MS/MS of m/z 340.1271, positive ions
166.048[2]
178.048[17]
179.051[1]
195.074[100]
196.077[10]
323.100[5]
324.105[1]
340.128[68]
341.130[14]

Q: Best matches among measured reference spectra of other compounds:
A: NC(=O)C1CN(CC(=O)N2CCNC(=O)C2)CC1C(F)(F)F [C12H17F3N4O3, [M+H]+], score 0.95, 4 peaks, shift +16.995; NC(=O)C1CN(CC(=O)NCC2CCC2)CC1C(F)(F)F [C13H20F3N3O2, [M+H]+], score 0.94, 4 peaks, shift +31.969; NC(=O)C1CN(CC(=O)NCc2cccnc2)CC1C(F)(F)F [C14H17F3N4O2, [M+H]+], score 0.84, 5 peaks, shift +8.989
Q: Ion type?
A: [M+H]+
Q: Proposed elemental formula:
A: C16H16F3N3O2
Q: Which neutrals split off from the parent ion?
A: H3N (ammonia) to 323.100
Q: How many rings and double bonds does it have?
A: 9
Q: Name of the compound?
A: (3S,4S)-1-[(5-phenyl-1,2-oxazol-3-yl)methyl]-4-(trifluoromethyl)pyrrolidine-3-carboxamide
Q: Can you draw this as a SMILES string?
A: NC(=O)C1CN(Cc2cc(-c3ccccc3)on2)CC1C(F)(F)F
Q: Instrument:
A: Bruker timsTOF Pro 2
Q: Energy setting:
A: 20 eV
Q: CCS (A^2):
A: 177.4
